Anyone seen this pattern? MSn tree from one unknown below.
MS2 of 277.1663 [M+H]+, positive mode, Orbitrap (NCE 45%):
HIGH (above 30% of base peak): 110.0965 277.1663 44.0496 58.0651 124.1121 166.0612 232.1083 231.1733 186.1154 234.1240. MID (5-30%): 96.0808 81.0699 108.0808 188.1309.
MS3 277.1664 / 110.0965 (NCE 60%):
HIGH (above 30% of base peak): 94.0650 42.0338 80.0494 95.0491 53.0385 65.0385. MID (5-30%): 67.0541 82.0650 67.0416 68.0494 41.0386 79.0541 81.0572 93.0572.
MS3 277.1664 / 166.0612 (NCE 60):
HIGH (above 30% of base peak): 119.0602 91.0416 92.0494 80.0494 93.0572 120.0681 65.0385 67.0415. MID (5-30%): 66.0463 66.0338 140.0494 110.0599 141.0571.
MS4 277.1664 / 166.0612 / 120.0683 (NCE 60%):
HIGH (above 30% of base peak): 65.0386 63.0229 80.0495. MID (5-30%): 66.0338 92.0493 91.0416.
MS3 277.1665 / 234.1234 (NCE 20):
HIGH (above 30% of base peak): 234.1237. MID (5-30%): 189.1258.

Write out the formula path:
C14H21N4O2+, minus C7H9N3O2 gives C7H12N+
C14H21N4O2+, minus C7H13N gives C7H8N3O2+, minus NO2 gives C7H8N2+
C14H21N4O2+, minus C2H5N gives C12H16N3O2+
- Elemental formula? C14H20N4O2
- What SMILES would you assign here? Cc1nc(N2CC3CCN(C)CC3C2)ccc1[N+](=O)[O-]
